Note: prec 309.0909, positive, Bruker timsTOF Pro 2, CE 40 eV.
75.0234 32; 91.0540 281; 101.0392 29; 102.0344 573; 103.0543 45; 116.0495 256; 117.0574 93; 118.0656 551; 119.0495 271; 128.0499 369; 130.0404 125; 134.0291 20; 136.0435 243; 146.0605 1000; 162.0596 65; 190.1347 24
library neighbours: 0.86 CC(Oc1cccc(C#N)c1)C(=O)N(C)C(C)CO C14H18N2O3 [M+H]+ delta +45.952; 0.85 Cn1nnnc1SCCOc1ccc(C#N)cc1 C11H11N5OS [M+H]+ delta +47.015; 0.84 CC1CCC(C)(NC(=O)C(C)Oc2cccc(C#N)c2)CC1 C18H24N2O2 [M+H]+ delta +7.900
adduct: [M+H]+
candidate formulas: C14H16N2O4S (+1.8 ppm), C11H15ClF2N4O2 (-5.0 ppm), C9H16F4N2O3S (+6.0 ppm), C10H16N2O9 (-6.4 ppm); 63 CHNOPSFCl formulas within 10 ppm
formula: C14H16N2O4S
fragments: 146.0605 C9H8NO+, 118.0656 C8H8N+, 102.0344 C7H4N+
smiles: CC(Oc1ccc(C#N)cc1)C(=O)N1CCS(=O)(=O)CC1
name: 4-{[1-(1,1-dioxo-1lambda6-thiomorpholin-4-yl)-1-oxopropan-2-yl]oxy}benzonitrile
